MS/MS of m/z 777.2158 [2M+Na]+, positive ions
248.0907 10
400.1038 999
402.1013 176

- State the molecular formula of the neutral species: C18H20ClN3O4
- Sum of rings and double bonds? 10
- MS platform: Bruker timsTOF Pro 2
- Energy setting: 40 eV
- Collision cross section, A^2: 252.6
